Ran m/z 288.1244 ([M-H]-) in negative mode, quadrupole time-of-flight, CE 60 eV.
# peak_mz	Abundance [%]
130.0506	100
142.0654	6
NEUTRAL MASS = 289.1314
FORMULA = C16H19NO4
FRAGMENTS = 142.0654 C10H8N-, 130.0506 C5H8NO3-
GROUPS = carboxylic acid, amide, benzene ring, morpholine
SMILES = O=C(O)C1CN(C(=O)C2CCCc3ccccc32)CCO1
